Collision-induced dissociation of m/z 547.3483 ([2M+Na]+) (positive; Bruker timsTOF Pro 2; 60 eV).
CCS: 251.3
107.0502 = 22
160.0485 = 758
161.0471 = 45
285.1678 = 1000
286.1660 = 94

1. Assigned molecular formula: C14H22N4O
2. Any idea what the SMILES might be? Cc1cc(NC(=O)N2CCC3(CCC3)CC2)nn1C
3. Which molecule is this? N-(1,5-dimethyl-1H-pyrazol-3-yl)-7-azaspiro[3.5]nonane-7-carboxamide
